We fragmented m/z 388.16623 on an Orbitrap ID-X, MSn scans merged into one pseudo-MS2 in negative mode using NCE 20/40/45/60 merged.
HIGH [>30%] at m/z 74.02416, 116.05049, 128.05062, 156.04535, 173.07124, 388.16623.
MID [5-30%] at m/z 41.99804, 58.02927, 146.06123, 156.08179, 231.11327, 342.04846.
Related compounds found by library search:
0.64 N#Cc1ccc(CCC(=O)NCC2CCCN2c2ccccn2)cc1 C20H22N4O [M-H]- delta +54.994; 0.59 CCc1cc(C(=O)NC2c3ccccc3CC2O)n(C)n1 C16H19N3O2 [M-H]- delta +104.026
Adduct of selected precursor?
[M-H]-
Candidate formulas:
C15H33ClFN3OS2 (-0.7 ppm), C23H23N3O3 (-1.1 ppm), C14H29ClFN3O6 (+1.6 ppm), C13H32N3O6PS (-3.7 ppm); 45 CHNOPSFCl formulas within 5 ppm
Chemical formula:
C23H23N3O3
Candidate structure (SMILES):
O=C1COCC(CC2CN(C(=O)Cn3ccc4ccccc43)c3ccccc32)N1
